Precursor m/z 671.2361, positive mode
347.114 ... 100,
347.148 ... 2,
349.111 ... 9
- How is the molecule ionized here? [2M+Na]+
- Formula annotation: C16H21ClN2O3
- Instrument: Bruker timsTOF Pro 2
- Which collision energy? 20 eV
- CCS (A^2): 247.9
